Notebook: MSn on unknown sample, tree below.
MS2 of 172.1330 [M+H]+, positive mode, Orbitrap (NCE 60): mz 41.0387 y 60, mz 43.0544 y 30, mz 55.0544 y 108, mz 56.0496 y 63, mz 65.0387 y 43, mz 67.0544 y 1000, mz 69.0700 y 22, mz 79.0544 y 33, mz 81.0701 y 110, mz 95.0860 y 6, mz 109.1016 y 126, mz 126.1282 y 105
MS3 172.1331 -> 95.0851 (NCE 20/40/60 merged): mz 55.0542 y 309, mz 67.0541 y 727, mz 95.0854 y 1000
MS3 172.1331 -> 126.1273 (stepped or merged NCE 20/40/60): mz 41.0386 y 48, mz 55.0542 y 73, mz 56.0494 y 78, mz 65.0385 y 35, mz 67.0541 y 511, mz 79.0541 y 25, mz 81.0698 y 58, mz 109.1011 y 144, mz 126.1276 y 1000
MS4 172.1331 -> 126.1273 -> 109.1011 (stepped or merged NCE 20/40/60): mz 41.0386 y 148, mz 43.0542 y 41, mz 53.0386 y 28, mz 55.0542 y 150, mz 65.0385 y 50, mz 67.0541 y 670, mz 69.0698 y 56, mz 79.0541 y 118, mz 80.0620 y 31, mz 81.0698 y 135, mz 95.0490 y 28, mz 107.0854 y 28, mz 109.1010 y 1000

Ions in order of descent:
C9H18NO2+ -(C2H7NO2)-> C7H11+
C9H18NO2+ -(CH2O2)-> C8H16N+ -(H3N)-> C8H13+
1. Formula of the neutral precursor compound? C9H17NO2
2. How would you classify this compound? Organic acids and derivatives / Carboxylic acids and derivatives
3. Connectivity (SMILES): CCC1CCC(N)(C(=O)O)CC1
